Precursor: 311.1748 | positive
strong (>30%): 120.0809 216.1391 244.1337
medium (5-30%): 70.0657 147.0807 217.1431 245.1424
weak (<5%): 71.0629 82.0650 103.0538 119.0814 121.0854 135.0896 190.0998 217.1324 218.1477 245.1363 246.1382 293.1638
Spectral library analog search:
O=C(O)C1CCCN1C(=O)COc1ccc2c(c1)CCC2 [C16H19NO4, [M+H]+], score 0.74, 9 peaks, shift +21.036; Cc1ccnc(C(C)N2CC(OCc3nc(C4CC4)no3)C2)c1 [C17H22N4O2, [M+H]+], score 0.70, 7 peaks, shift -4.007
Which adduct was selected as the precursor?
[M+H]+
Molecular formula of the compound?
C19H22N2O2
Calculated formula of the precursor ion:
C19H23N2O2+
Mass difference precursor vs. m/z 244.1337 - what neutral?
C4H5N
Which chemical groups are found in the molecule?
amide, benzene ring, pyrrolidine
Propose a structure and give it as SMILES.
C1CC(c2ccc[nH]2)N(C(=O)COc2ccc3c(c2)CCC3)C1
Instrument:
Bruker timsTOF Pro 2
Energy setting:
20 eV
CCS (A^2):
177.5
